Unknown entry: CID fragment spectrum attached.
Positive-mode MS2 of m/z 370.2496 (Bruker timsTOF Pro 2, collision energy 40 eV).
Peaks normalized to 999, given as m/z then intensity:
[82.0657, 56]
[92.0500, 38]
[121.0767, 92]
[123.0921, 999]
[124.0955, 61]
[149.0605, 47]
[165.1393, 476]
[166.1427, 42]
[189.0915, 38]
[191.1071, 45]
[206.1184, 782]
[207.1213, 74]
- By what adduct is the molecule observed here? [M+H]+
- Give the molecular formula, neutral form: C22H31N3O2
- Groups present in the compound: secondary amine; aniline nitrogen; benzene ring; pyridine
- In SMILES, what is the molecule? CC(C)C(NCc1ccc(N(C)C(C)C)nc1)c1ccc2c(c1)OCCO2
